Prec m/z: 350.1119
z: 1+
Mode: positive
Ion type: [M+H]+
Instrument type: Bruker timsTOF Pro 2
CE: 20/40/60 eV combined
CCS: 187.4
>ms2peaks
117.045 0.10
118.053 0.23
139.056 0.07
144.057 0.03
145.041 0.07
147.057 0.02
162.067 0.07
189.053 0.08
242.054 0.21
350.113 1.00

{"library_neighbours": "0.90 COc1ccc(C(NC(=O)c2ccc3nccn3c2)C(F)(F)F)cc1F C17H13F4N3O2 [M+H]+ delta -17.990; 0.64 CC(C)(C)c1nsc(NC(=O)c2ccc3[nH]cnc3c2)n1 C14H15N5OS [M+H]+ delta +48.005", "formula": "C17H14F3N3O2", "fragments": "242.054 C10H7F3N3O+; 189.053 C9H8F3O+", "smiles": "COc1ccc(C(NC(=O)c2ccc3nccn3c2)C(F)(F)F)cc1", "name": "N-[2,2,2-trifluoro-1-(4-methoxyphenyl)ethyl]imidazo[1,2-a]pyridine-6-carboxamide"}
